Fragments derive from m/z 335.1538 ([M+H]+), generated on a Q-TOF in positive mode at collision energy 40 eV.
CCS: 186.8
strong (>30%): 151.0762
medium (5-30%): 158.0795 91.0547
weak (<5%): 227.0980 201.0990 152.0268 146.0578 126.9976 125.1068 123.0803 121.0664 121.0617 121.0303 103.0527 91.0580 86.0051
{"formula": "C16H22N4O2S", "smiles": "c1c(CN2CCN(c3nc(C)ns3)CC2)cc(OC)cc1OC"}
